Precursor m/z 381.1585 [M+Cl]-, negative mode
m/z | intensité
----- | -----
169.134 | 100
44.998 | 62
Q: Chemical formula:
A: C19H26N2O4
Q: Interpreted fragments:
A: 169.134 C9H17N2O-, 44.998 CHO2-
Q: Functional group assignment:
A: carboxylic acid; amide; benzene ring; piperidine
Q: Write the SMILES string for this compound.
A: CC(C)C(=O)NC1CCCN(C(=O)CCc2ccccc2C(=O)O)C1
Q: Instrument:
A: Orbitrap ID-X
Q: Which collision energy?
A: NCE 60%
